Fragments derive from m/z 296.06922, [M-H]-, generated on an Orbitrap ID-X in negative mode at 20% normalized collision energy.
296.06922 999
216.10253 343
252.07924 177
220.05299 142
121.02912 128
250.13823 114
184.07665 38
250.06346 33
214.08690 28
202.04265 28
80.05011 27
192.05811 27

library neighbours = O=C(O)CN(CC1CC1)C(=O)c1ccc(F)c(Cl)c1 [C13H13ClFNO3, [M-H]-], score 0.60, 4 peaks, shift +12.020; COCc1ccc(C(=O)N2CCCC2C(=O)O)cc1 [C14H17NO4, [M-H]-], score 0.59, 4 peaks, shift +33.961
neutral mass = 297.0768
candidate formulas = C12H18ClF2NOS (-0.2 ppm), C14H16ClNO4 (-1.0 ppm), C7H16ClN7O2S (-3.3 ppm), C8H16F4NO4P (+4.0 ppm); 24 CHNOPSFCl formulas within 5 ppm
formula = C14H16ClNO4
fragments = 252.07924 C13H15ClNO2-, 250.06346 C13H13ClNO2-, 220.05299 C12H11ClNO-, 216.10253 C13H14NO2-, 184.07665 C12H10NO-, 121.02912 C7H5O2-
smiles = COC1CCN(C(=O)c2ccc(C(=O)O)cc2Cl)CC1
